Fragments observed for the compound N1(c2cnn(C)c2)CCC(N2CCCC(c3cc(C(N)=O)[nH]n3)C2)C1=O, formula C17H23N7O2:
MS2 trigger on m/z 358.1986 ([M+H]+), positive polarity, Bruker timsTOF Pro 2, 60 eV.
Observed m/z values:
strong (>30%): 110.072 [C5H8N3+] 204.113 [C11H14N3O+] 164.082 [C8H10N3O+]
medium (5-30%): 108.056 [C5H6N3+] 91.055 [C7H7+] 120.081 [C8H10N+] 77.039 [C6H5+] 95.061 [C5H7N2+] 136.051 [C6H6N3O+] 161.071 [C9H9N2O+] 136.088 [C7H10N3+] 79.055 [C6H7+] 216.113 [C12H14N3O+] 106.066 [C7H8N+] 122.072 [C6H8N3+] 96.082 [C6H10N+] 105.071 [C8H9+] 132.081 [C9H10N+] 118.066 [C8H8N+] 103.055
Ion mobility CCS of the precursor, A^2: 192.8
